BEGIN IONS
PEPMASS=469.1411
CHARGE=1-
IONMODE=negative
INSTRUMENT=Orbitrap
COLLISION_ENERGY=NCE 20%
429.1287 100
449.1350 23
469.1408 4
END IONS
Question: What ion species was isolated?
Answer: [M-H]-
Question: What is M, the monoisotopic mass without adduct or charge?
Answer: 470.1501
Question: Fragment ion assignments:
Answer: 449.1350 C23H19F2N6S-, 429.1287 C23H18FN6S-
Question: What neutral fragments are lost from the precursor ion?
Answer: FH (hydrogen fluoride) to 449.1350
Question: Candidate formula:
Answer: C23H21F3N6S
Question: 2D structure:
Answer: N#Cc1cc2cc(CN3CCC(Nc4ncnc5sc(CC(F)(F)F)cc45)CC3)ccc2[nH]1
